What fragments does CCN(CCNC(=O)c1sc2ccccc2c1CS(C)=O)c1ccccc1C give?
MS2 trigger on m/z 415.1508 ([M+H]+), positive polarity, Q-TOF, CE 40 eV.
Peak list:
mass:219.0535, height:6
mass:217.0559, height:100, id:C12H11NOS+
mass:216.0480, height:3, id:C12H10NOS+
mass:189.0249, height:4, id:C10H7NOS+
mass:174.0138, height:11, id:C10H6OS+
mass:162.1281, height:3, id:C11H16N+
mass:161.0356, height:5
mass:160.0252, height:3
mass:148.1125, height:76, id:C10H14N+
mass:146.0967, height:8, id:C10H12N+
mass:135.1044, height:2, id:C9H13N+
mass:120.0811, height:3, id:C8H10N+
